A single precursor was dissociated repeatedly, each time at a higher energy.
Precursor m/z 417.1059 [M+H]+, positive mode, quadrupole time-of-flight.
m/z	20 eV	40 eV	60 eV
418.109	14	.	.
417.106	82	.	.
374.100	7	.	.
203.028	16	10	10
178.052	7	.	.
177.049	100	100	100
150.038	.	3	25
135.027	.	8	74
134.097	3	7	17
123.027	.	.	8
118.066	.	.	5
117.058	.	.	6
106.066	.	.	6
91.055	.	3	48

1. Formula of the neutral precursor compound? C19H20N4O3S2
2. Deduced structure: CN(C)S(=O)(=O)c1ccc(CNC(=O)Nc2ncc(-c3ccccc3)s2)cc1
